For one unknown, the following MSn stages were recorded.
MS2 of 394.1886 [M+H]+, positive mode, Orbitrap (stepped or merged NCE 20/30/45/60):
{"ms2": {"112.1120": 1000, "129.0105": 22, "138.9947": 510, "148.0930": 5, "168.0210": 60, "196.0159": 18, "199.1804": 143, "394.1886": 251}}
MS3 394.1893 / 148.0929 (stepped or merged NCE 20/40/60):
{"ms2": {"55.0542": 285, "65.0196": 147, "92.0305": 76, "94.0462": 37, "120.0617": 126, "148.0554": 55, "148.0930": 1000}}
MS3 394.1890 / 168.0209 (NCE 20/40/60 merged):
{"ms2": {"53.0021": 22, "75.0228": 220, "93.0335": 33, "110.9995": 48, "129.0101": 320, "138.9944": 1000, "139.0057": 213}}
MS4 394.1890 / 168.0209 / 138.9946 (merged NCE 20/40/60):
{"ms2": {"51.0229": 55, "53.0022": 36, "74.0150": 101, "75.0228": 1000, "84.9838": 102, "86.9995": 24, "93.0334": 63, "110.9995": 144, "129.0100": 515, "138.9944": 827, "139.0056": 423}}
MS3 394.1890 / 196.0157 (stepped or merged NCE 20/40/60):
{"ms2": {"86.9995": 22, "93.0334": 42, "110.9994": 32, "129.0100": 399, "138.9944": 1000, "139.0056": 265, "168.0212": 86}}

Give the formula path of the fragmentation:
C20H29ClN3O3+, minus C12H22N2O2 gives C8H7ClNO+, minus CH3N gives C7H4ClO+
C20H29ClN3O3+, minus C11H22N2O gives C9H7ClNO2+
Q: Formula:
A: C20H28ClN3O3
Q: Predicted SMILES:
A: O=C(NCC(=O)N1CCC(CCN2CCOCC2)CC1)c1cccc(Cl)c1
